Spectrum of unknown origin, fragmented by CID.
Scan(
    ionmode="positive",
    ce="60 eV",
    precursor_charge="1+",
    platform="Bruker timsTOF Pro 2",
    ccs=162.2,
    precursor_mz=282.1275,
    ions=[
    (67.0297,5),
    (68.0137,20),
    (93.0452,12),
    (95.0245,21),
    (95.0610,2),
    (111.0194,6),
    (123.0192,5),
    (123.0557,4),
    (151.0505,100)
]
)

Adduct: [M+H]+
Formula: C13H19N3O2S
Rdbe: 6
Groups: amide; thioether; pyrazole
Smiles: CC1CN(C(=O)c2cc3n(n2)CCCO3)CC(C)S1
